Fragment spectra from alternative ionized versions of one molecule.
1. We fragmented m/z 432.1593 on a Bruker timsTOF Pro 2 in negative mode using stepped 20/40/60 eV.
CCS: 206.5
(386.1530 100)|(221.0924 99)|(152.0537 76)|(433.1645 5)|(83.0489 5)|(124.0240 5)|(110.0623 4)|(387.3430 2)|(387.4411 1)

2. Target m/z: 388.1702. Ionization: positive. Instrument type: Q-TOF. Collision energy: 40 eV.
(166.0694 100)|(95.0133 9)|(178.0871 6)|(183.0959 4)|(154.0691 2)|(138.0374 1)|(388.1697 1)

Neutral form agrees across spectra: 387.1611 from 432.1593 as [M+HCOO]-, 387.1629 from 388.1702 as [M+H]+.
1. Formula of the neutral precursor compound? C20H25N3O3S
2. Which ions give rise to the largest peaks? from the [M+H]+ precursor, 183.0959 C9H15N2S+; 178.0871 C10H12NO2+; 166.0694 C9H12NS+; 95.0133 C5H3O2+
3. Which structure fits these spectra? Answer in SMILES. N(CCc1nc2c(s1)CCCC2)C(=O)C1CCN(C(=O)c2ccoc2)CC1
